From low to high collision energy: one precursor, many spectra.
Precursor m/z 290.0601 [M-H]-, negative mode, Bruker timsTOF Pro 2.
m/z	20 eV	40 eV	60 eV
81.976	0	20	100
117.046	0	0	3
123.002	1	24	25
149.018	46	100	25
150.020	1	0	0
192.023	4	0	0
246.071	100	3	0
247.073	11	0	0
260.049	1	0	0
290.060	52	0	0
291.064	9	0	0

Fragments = 246.071 C12H12N3OS-; 149.018 C7H5N2S-
Formula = C13H13N3O3S
Smiles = Cc1nsc2ncc(C(=O)N3CCC(C(=O)O)C3)cc12
